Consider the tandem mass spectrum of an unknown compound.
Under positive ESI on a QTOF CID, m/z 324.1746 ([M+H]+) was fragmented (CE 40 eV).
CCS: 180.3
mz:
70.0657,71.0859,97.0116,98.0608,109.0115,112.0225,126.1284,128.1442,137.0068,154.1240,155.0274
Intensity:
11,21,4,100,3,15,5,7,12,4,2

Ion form [M+H]+; neutral M computed as 324.1746 - 1.0073 = 323.1673.
Against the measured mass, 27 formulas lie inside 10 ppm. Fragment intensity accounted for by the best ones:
C13H26FN3O3S -1.8 ppm, 91%
C16H25N3O2S +1.8 ppm, 99%
C14H30NO3PS -3.3 ppm, 91%
C13H23F2N3O4 +5.1 ppm, 82%
C9H22FN9OS +6.6 ppm, 94%
C16H25N3O2S is favoured by the fragmentation data (+1.8 ppm; RDBE 6).
Going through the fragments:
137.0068 C7H5OS+, loss of C9H21N3O
128.1442 C8H18N+, loss of C8H8N2O2S
126.1284 C8H16N+, loss of C8H10N2O2S
112.0225 C5H6NS+, loss of C11H20N2O2
98.0608 C5H8NO+, loss of C11H18N2OS
71.0859 C5H11+, loss of C11H15N3O2S
70.0657 C4H8N+, loss of C12H18N2O2S
Identification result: 3-(carbamoylamino)-N-cyclopropyl-N-(3-methylbutyl)-3-(thiophen-2-yl)propanamide (C16H25N3O2S) with SMILES CC(C)CCN(C(=O)CC(NC(N)=O)c1cccs1)C1CC1.
